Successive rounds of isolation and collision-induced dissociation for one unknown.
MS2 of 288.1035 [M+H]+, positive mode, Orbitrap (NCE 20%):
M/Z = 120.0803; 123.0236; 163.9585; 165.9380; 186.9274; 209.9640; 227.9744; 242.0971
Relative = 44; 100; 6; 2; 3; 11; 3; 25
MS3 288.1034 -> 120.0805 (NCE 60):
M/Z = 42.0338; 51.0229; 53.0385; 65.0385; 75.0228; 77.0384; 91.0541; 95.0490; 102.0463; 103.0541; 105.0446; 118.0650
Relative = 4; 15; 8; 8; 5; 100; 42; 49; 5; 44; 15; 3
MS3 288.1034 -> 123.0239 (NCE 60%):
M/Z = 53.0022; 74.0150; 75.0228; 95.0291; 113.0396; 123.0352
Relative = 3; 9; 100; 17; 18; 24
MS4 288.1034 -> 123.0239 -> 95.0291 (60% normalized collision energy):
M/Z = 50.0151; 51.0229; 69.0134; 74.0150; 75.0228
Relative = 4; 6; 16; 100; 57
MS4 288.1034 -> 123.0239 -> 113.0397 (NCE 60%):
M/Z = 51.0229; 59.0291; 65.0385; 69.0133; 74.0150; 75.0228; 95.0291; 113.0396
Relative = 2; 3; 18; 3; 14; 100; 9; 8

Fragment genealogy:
C16H15FNO3+ -(C8H5FO3)-> C8H10N+
C16H15FNO3+ -(C9H11NO2)-> C7H4FO+ -(CO)-> C6H4F+
- What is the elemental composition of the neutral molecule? C16H14FNO3
- SMILES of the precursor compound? O=C(NC(Cc1ccccc1)C(=O)O)c1ccc(F)cc1
